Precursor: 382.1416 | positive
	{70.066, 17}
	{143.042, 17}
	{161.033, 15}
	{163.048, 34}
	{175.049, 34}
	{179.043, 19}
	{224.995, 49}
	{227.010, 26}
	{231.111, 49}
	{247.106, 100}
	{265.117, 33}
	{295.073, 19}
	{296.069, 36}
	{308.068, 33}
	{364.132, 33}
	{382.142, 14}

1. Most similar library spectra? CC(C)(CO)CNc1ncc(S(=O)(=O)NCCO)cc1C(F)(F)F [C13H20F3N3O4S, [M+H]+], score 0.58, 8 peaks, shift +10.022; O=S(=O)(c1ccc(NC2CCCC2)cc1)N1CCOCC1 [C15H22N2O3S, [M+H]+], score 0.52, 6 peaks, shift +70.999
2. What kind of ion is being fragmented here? [M+H]+
3. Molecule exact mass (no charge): 381.1334
4. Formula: C15H22F3N3O3S
5. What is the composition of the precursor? C15H23F3N3O3S+
6. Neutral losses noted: H2O (water) to 364.132
7. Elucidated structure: CC(C)(CO)CNc1ncc(S(=O)(=O)N2CCCC2)cc1C(F)(F)F
8. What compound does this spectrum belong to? 2,2-dimethyl-3-{[5-(pyrrolidine-1-sulfonyl)-3-(trifluoromethyl)pyridin-2-yl]amino}propan-1-ol
9. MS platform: Bruker timsTOF Pro 2
10. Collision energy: 40 eV
11. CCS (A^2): 187.8
